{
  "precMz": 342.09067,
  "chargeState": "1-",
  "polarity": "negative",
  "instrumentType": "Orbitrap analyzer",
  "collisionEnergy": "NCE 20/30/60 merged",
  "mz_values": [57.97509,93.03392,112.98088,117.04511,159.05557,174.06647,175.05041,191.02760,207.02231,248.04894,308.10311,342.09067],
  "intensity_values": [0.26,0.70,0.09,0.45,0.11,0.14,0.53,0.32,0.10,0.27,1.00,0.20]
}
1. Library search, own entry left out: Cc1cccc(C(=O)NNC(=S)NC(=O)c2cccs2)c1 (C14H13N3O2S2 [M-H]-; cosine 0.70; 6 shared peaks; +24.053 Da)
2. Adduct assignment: [M-H]-
3. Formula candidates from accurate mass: C17H20ClF2NS (+1.9 ppm), C15H19F2N3S2 (-2.6 ppm), C17H17N3O3S (-3.3 ppm), C13H19ClN5O2P (+4.2 ppm); 39 CHNOPSFCl formulas within 5 ppm
4. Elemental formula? C17H17N3O3S
5. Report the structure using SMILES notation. Cc1ccc(C(=O)NNC(=S)NC(=O)COc2ccccc2)cc1
